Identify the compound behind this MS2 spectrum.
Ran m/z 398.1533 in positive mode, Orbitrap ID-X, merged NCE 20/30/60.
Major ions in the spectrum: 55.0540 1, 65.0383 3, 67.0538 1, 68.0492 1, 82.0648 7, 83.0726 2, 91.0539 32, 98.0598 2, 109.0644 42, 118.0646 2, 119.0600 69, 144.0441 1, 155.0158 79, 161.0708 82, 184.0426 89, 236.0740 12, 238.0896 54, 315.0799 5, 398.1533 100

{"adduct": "[M+H]+", "formula": "C21H23N3O3S", "groups": "sulfonamide, benzene ring, piperidine, pyrimidine", "name": "6-METHYL-3-[1-(4-METHYLBENZENESULFONYL)PIPERIDIN-4-YL]-3,4-DIHYDROQUINAZOLIN-4-ONE", "smiles": "Cc1ccc(S(=O)(=O)N2CCC(n3cnc4ccc(C)cc4c3=O)CC2)cc1"}
